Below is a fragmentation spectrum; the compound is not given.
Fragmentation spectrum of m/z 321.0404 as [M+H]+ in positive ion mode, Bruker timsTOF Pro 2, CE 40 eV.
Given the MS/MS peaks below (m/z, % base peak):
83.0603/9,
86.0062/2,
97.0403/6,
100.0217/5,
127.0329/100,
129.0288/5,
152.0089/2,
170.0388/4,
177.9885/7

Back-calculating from [M+H]+, 321.0404 - 1.0073 yields a neutral mass of 320.0331 Da.
Accurate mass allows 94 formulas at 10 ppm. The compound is C9H10F2N6OS2 (+1.8 ppm, 7 rings plus double bonds).
Major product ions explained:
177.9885 C4H2F2N3OS+, loss of C5H9N3S
170.0388 C6H8N3OS+, loss of C3H3F2N3S
127.0329 C5H7N2S+, loss of C4H4F2N4OS
100.0217 C4H6NS+, loss of C5H5F2N5OS
Possible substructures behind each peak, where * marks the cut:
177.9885 *C(=O)Nc1nnc(C(F)F)s1
170.0388 *C(=O)NCc1csc(NC)n1
127.0329 *Cc1csc(NC)n1
100.0217 *Cc1csc(*)n1
Solution: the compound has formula C9H10F2N6OS2 and SMILES CNc1nc(CNC(=O)Nc2nnc(C(F)F)s2)cs1.
